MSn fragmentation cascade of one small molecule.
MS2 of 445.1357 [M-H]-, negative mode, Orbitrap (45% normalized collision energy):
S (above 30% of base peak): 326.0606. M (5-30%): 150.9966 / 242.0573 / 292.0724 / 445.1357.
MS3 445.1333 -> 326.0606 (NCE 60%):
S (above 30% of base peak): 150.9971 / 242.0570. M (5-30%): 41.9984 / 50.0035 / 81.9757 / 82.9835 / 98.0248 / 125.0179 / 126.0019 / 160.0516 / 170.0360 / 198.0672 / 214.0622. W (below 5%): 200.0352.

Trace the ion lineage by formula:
C24H21N4O3S- -(C8H9N)-> C16H12N3O3S-
{"formula": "C24H22N4O3S", "smiles": "c1cc(C(=O)Nc2nc3c(s2)CN(Cc2ccccc2)CC3)cc(N2C(=O)CCC2=O)c1"}
